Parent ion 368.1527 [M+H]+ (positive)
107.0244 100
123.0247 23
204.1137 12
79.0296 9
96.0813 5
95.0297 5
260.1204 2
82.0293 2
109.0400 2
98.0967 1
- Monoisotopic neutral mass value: 367.1445
- Deduce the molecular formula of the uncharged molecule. C19H18FN5O2
- Please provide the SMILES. O=C(c1cncnc1)N1CCCCCC1c1noc(-c2ccc(F)cc2)n1
- Instrument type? Bruker timsTOF Pro 2
- Which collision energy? 40 eV
- Collision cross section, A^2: 194.7
